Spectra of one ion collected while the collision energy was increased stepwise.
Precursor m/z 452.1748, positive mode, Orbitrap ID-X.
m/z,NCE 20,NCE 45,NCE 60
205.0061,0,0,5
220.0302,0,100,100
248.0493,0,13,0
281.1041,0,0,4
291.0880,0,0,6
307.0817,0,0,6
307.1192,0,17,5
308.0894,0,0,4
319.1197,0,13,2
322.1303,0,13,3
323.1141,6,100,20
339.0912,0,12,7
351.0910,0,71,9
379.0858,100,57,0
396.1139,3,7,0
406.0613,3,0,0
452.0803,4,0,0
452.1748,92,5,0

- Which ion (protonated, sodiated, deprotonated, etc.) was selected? [M+H]+
- Main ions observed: 379.0858 C19H15N4O3S+; 351.0910 C18H15N4O2S+; 339.0912 C17H15N4O2S+; 307.1192 C17H15N4O2+
- Which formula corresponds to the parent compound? C23H25N5O3S
- In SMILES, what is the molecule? CCC(C)NC(=O)CSc1nc2cc(OC)c(OC)cc2c2nc(-c3ccccc3)nn12
